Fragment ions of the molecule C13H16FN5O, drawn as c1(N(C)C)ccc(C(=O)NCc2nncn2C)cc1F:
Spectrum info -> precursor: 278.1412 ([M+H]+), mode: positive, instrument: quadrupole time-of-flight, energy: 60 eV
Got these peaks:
75.0231   8% (C6H3+), 77.0391   38% (C6H5+), 83.0299   16%, 91.0550   54%, 95.0298   50% (C6H4F+), 96.0381   39% (C6H5F+), 97.0459   38% (C6H6F+), 101.0396   7%, 109.0456   88% (C7H6F+), 111.0471   7% (C6H6FN+), 117.0584   38%, 118.0653   37% (C8H8N+), 122.0404   84% (C7H5FN+), 123.0485   100% (C7H6FN+), 136.0566   12% (C8H7FN+), 137.0636   13% (C8H8FN+), 138.0721   27% (C8H9FN+), 166.0669   33% (C9H9FNO+)
CCS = 167.6
